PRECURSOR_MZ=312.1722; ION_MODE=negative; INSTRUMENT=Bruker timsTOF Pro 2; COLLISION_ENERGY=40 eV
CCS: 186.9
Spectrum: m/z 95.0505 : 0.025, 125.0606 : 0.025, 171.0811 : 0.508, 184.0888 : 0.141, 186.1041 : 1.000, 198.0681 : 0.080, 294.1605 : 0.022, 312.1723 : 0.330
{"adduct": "[M-H]-", "neutral_mass": "313.1790", "precursor_ion": "C18H22N3O2-", "fragments": "198.0681 C11H8N3O-, 186.1041 C11H12N3-, 184.0888 C11H10N3-", "formula": "C18H23N3O2", "rdbe": "9", "groups": "amide; benzene ring; pyrazole", "smiles": "Cc1ccccc1-c1cc(NC(=O)CC2CCOCC2)n(C)n1", "name": "N-[1-methyl-3-(2-methylphenyl)-1H-pyrazol-5-yl]-2-(oxan-4-yl)acetamide"}
